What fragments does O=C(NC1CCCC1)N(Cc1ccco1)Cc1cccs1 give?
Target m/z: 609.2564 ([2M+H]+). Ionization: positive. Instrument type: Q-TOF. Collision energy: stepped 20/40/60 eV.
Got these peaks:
<peaks>
mass: 81.0334 | height: 66 | id: C5H5O+
mass: 97.0106 | height: 61 | id: C5H5S+
mass: 110.0600 | height: 46 | id: C6H8NO+
mass: 126.0378 | height: 44 | id: C6H8NS+
mass: 221.1281 | height: 5 | id: C12H17N2O2+
mass: 305.1318 | height: 100 | id: C16H21N2O2S+
</peaks>
